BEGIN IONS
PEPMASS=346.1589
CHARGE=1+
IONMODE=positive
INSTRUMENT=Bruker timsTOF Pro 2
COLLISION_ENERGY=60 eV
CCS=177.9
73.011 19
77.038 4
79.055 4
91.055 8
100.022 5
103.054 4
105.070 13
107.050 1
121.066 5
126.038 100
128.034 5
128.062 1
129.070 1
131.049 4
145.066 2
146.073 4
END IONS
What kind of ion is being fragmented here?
[M+H]+
What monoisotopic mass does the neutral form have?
345.1511
Q: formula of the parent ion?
C18H24N3O2S+
Assign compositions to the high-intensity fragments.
126.038 C6H8NS+; 105.070 C8H9+; 91.055 C7H7+
Loss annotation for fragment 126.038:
C12H16N2O2
Give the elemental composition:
C18H23N3O2S
Number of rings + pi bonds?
9
What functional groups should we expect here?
methoxy, urea, benzene ring, thiazole
Identify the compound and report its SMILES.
COc1ccccc1C1(CNC(=O)NC(C)c2nc(C)cs2)CC1
